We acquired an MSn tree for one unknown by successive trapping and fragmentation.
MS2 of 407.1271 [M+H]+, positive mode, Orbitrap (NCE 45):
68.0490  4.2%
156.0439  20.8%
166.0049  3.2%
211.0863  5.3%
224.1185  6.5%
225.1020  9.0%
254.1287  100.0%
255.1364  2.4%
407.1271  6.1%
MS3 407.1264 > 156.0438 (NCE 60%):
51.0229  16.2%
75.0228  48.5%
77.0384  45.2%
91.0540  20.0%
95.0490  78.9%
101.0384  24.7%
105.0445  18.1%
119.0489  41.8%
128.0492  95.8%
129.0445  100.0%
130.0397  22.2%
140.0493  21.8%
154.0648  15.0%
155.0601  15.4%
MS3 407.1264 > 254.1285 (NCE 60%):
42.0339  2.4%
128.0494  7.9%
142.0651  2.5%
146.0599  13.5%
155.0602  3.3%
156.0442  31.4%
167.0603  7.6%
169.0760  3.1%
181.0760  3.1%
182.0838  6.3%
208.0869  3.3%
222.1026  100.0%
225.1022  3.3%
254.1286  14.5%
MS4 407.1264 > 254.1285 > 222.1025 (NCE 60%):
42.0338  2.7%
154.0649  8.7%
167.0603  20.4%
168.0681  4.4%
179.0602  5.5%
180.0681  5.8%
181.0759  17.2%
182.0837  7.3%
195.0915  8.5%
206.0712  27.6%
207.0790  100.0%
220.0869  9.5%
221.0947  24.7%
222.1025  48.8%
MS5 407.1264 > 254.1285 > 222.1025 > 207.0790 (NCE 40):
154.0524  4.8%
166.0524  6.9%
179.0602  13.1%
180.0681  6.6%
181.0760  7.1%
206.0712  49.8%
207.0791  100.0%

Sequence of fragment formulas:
C22H20ClN4O2+ -(C12H14ClN3O)-> C10H6NO+
C22H20ClN4O2+ -(C7H4ClNO)-> C15H16N3O+ -(CH4O)-> C14H12N3+ -(CH3)-> C13H9N3+
1. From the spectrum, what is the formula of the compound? C22H19ClN4O2
2. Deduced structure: CN(C(=O)c1ccc2ncccc2c1)C1CN(Cc2noc3ccc(Cl)cc23)C1
